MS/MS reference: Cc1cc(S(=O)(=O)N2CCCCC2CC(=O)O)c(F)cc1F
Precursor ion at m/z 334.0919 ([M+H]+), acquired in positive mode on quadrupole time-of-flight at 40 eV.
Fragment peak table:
short: m/z 84.081 [C5H10N+]	276.079
medium: m/z 155.042	192.998
tall: m/z 127.037 [C7H5F2+]	143.032	190.999 [C7H5F2O2S+]	274.068
